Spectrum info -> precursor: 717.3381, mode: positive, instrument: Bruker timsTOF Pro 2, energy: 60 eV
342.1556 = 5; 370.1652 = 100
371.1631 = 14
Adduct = [2M+Na]+
Formula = C20H21N5O
Smiles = Cc1ccc(-n2cc(C(=O)N3CCN(c4ccccc4)CC3)nn2)cc1
Name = 1-[1-(4-methylphenyl)-1H-1,2,3-triazole-4-carbonyl]-4-phenylpiperazine
